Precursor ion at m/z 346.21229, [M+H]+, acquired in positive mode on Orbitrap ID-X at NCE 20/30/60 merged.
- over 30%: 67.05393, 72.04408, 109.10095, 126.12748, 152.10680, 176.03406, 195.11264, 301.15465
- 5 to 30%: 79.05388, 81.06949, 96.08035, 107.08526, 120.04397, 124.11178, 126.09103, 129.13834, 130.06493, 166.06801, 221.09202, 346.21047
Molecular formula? C19H27N3O3. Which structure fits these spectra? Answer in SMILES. COc1ccc(C(=O)N(C)C)cc1NC(=O)N1CCCC1C1CCC1.
